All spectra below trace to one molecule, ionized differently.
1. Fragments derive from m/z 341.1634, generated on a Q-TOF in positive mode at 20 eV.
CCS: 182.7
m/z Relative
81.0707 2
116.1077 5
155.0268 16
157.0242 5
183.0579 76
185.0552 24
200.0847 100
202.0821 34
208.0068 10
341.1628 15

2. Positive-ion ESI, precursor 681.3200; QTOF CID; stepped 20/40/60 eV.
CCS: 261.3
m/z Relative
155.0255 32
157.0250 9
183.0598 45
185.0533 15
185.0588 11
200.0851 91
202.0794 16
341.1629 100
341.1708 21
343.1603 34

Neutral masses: 340.1561 from 341.1634 as [M+H]+, 340.1564 from 681.3200 as [2M+H]+.
Formula:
C17H25ClN2O3
Which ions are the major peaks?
from the [2M+H]+ precursor, 341.1629 C17H26ClN2O3+; 200.0851 C10H15ClNO+; 155.0255 C8H8ClO+
Inferred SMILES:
CCOc1ccc(Cl)cc1CCNC(=O)NC1CCC(O)CC1
